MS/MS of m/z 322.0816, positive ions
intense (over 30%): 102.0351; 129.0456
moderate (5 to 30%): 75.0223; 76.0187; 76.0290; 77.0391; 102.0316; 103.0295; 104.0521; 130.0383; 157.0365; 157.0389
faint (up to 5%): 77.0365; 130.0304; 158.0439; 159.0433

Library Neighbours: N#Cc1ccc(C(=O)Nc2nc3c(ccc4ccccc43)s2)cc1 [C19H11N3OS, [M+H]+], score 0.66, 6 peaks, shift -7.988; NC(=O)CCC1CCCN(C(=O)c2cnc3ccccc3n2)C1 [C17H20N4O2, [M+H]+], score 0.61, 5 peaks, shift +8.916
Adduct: [M+H]+
Neutral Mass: 321.0750
Formula: C17H11N3O4
Groups: amide; imide; nitrile; benzene ring
Smiles: N#Cc1ccc(OCC(=O)Nc2cccc3c2C(=O)NC3=O)cc1
Instrument: Bruker timsTOF Pro 2
Collision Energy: 60 eV
Ccs: 178.7
